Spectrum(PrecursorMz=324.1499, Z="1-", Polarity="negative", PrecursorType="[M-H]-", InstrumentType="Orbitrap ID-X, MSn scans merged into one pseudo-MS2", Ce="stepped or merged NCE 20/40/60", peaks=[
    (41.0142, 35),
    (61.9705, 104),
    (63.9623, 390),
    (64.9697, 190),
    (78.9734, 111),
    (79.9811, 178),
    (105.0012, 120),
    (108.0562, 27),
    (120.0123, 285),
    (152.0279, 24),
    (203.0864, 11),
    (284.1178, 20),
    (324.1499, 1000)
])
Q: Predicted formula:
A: C14H23N5O2S
Q: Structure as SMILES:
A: O=S(=O)(NC1CCCN(Cc2nnc3n2CCC3)C1)C1CC1
